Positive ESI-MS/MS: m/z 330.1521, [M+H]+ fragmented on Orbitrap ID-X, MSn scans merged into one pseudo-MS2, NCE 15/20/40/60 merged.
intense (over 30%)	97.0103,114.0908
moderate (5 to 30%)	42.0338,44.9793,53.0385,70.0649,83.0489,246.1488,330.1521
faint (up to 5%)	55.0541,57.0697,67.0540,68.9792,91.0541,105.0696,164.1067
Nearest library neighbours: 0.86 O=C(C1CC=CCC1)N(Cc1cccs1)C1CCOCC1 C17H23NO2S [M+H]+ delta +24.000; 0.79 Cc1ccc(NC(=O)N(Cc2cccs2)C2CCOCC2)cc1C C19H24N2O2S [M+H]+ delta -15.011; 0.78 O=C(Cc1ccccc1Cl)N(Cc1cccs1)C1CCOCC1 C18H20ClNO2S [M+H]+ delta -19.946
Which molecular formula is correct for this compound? C19H23NO2S
Identify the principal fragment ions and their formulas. 114.0908 C6H12NO+; 97.0103 C5H5S+; 70.0649 C4H8N+
Top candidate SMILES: c1(CCC(=O)N(Cc2cccs2)C2CCOCC2)ccccc1
